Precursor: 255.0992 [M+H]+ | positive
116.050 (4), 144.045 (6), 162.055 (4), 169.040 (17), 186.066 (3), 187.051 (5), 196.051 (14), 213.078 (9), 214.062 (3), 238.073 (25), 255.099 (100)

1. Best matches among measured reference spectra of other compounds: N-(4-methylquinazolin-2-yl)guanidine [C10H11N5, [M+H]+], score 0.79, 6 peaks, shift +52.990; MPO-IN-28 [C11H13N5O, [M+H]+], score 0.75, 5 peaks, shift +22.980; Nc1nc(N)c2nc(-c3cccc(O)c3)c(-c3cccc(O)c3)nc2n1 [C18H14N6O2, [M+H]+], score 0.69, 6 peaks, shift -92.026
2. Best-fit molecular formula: C12H10N6O
3. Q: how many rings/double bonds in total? 11
4. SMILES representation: Nc1nc(N)c2nc(-c3cccc(O)c3)cnc2n1
5. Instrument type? Orbitrap ID-X
6. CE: merged NCE 20/60
